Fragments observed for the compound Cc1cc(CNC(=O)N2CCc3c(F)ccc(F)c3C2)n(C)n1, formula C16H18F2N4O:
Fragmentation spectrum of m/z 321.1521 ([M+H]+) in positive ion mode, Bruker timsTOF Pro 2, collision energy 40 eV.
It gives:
95.061 = 0.03; 97.077 = 0.07 [C5H9N2+]; 109.077 = 0.52; 152.083 = 1.00 [C7H10N3O+];
153.052 = 0.05 [C9H7F2+]; 196.057 = 0.08 [C10H8F2NO+]; 209.074 = 0.10
CCS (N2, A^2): 177.1
